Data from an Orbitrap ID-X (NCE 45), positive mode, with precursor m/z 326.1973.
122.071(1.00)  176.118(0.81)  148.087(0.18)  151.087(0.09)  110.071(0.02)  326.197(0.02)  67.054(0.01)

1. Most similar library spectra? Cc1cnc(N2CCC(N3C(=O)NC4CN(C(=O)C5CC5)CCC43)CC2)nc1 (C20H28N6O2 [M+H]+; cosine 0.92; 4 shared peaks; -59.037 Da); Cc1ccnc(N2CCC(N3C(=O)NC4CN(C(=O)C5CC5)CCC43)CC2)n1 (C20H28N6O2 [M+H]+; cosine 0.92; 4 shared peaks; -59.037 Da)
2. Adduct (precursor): [M+H]+
3. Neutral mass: 325.1903
4. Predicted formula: C18H23N5O
5. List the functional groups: piperidine; pyrimidine
6. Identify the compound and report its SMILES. Cc1ccnc(N2CCC(n3nc4c(cc3=O)CCCC4)CC2)n1
